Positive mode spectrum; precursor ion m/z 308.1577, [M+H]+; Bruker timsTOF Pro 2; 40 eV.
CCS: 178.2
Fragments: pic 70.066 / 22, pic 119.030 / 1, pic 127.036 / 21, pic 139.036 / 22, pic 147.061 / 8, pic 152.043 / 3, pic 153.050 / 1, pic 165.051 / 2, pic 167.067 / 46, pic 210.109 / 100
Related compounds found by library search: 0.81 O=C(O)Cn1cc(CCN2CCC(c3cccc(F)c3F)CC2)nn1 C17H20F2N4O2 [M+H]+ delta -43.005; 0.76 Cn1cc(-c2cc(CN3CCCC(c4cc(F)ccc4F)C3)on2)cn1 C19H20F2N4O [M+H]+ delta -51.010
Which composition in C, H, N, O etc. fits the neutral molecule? C16H19F2N3O
Formula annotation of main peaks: 210.109 C12H14F2N+; 167.067 C10H9F2+; 139.036 C8H5F2+; 127.036 C7H5F2+; 70.066 C4H8N+
Which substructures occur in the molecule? tertiary amine, benzene ring, piperidine, aryl fluoride
In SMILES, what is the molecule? CCc1noc(CN2CCC(c3ccc(F)c(F)c3)CC2)n1
